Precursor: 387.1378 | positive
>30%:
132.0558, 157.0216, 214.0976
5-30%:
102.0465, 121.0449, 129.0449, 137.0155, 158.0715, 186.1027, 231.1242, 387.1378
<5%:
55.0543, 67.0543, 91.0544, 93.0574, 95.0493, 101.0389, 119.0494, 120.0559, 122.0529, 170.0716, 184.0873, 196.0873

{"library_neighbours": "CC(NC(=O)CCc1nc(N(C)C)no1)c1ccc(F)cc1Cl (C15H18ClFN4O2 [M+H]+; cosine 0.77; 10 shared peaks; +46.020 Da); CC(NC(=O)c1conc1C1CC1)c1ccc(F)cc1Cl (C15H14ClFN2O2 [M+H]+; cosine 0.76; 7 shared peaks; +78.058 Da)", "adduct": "[M+H]+", "neutral_mass": "386.1310", "candidate_formulas": "C15H25F3N2O2S2 (-1.1 ppm), C20H20ClFN4O (-1.1 ppm), C12H23F5N2O4S (+1.7 ppm), C18H24FO6P (+2.8 ppm); 68 CHNOPSFCl formulas within 5 ppm", "formula": "C20H20ClFN4O", "smiles": "CC(NC(=O)C1CCN(c2ccc(C#N)cn2)CC1)c1ccc(Cl)c(F)c1", "instrument": "Orbitrap ID-X", "collision_energy": "NCE 20/30/60 merged"}
